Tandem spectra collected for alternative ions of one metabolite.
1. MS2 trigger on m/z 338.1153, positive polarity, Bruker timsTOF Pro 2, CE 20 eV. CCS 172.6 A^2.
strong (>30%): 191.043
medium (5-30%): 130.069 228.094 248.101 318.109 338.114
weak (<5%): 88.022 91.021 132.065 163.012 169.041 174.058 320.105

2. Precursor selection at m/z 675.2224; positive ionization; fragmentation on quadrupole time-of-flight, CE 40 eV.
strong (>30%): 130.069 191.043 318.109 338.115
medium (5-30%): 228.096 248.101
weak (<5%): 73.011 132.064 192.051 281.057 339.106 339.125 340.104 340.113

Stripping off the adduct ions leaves 337.1080 from 338.1153 as [M+H]+; 337.1076 from 675.2224 as [2M+H]+.
Question: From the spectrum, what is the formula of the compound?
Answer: C13H18F3N3O2S
Question: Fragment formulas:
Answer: from the [M+H]+ precursor, 318.109 C13H18F2N3O2S+, 248.101 C10H13F3N3O+, 228.094 C10H12F2N3O+, 191.043 C7H6F3N2O+, 130.069 C6H12NS+
Question: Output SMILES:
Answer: CCn1cc(C(=O)N2CC(C)S(=O)C(C)C2)c(C(F)(F)F)n1
